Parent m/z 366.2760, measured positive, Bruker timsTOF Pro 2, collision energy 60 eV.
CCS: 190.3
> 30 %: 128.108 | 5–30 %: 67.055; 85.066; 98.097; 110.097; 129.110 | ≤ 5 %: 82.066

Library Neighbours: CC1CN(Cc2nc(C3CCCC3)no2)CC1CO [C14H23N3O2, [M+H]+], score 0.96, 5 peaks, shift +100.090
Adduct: [M+H]+
Formula: C20H35N3O3
Fragments: 128.108 C7H14NO+; 110.097 C7H12N+; 98.097 C6H12N+; 85.066 C5H9O+; 67.055 C5H7+
Smiles: CC1CN(CC(=O)N2CCC(C(=O)N3CCCCCC3)CC2)CC1CO
